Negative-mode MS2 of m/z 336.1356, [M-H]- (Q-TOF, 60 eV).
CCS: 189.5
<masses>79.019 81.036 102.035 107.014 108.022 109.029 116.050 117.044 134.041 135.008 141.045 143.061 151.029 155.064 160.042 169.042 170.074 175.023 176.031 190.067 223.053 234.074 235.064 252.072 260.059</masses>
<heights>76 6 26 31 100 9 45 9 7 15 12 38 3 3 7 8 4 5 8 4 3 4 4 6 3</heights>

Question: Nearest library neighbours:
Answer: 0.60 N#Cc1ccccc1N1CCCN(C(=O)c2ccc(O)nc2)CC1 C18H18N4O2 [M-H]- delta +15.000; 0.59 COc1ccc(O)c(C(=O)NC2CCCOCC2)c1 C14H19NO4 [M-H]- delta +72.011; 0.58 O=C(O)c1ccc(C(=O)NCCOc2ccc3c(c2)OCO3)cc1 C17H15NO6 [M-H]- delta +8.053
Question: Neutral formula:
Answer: C19H19N3O3
Question: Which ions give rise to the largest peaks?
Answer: 143.061 C9H7N2-, 116.050 C8H6N-, 79.019 C5H3O-
Question: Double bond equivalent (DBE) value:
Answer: 12
Question: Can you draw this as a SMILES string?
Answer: COc1ccc(O)cc1C(=O)NC(C)c1ccccc1-n1cccn1
